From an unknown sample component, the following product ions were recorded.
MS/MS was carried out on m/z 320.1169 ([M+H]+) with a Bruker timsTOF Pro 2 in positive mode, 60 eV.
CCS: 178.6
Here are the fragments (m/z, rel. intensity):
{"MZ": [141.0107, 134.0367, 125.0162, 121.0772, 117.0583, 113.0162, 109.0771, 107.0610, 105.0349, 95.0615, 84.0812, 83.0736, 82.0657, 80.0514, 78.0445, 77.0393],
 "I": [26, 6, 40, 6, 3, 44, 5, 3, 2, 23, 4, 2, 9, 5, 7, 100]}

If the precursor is [M+H]+, then M = 320.1169 - 1.0073 = 319.1096 Da.
55 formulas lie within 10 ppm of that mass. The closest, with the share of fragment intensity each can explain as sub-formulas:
C9H18ClN9S +0.6 ppm, 100%
C11H15F2N5O4 +1.3 ppm, 100%
C14H17N5O2S -2.1 ppm, 100%
C16H18ClN3O2 +2.7 ppm, 100%
C11H19Cl2N7 +5.4 ppm, 100%
In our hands C16H18ClN3O2 and C11H19Cl2N7 covered the product ions equally; we went with C16H18ClN3O2 (+2.7 ppm, RDBE 9).
Formulas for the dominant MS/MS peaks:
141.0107 C7H6ClO+, loss of C9H13N3O
125.0162 C7H6Cl+, loss of C9H13N3O2; chlorobenzyl
113.0162 C6H6Cl+, loss of C10H13N3O2
109.0771 C6H9N2+, loss of C10H10ClNO2
95.0615 C5H7N2+, loss of C11H12ClNO2
84.0812 C5H10N+, loss of C11H9ClN2O2; tetrahydropyridinium (piperidine type)
82.0657 C5H8N+, loss of C11H11ClN2O2
80.0514 C5H6N+, loss of C11H13ClN2O2
77.0393 C6H5+, loss of C10H14ClN3O2; phenyl
Candidate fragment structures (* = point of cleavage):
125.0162 *C(*)c1cccc(Cl)c1
113.0162 *c1cccc(Cl)c1
84.0812 *C1CCN(*)CC1
82.0657 *C1CCN(*)CC1
Identity: 2-(3-chlorophenyl)-2-[4-(1H-pyrazol-4-yl)piperidin-1-yl]acetic acid, C16H18ClN3O2, structure O=C(O)C(c1cccc(Cl)c1)N1CCC(c2cn[nH]c2)CC1.
